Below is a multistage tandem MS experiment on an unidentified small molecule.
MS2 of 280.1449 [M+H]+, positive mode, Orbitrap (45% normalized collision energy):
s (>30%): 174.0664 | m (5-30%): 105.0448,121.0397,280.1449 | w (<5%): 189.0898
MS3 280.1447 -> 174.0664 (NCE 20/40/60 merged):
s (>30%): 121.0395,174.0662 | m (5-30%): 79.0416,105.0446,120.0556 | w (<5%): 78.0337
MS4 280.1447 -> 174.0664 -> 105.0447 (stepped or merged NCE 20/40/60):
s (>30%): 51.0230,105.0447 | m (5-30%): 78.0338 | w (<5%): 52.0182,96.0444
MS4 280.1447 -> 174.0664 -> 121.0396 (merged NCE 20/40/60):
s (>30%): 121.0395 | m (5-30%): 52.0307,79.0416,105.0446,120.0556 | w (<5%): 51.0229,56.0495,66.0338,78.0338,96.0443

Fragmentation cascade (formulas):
C17H18N3O+ -(C8H10)-> C9H8N3O+ -(C3H3NO)-> C6H5N2+
C17H18N3O+ -(C8H10)-> C9H8N3O+ -(C3H3N)-> C6H5N2O+
Formula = C17H17N3O
Smiles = CCC(Cc1ccccc1)c1nc(-c2cccnc2)no1
